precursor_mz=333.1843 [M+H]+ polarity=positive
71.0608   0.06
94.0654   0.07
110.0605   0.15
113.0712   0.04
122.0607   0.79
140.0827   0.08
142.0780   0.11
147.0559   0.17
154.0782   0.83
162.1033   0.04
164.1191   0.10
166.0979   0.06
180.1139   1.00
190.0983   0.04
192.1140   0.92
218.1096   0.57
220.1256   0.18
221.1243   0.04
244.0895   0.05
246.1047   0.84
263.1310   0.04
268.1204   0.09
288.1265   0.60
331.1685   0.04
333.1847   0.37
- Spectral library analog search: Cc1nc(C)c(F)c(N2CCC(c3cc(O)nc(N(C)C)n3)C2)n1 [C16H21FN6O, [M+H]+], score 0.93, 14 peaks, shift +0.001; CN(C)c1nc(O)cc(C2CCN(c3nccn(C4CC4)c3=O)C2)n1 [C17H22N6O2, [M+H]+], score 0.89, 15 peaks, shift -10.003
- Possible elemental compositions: C23H24O2 (-1.8 ppm), C16H21FN6O (+2.8 ppm), C12H26F2N2O6 (+3.4 ppm), C16H24N6S (-3.9 ppm), C17H29ClO4 (+4.8 ppm); 34 CHNOPSFCl formulas within 10 ppm
- Write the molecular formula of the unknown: C16H21FN6O
- Ion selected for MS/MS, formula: C16H22FN6O+
- Which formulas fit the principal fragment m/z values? 288.1265 C14H15FN5O+, 268.1204 C14H14N5O+, 192.1140 C10H14N3O+, 180.1139 C9H14N3O+, 154.0782 C7H9FN3+, 147.0559 C8H7N2O+, 142.0780 C6H9FN3+, 140.0827 C6H10N3O+
- Functional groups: pyrrolidine; pyrimidine; aryl fluoride
- SMILES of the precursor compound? C1(c2cc(O)nc(N(C)C)n2)CCN(c2ncnc(CC)c2F)C1
- MS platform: Bruker timsTOF Pro 2
- Collision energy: 40 eV
- Collision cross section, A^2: 179.1
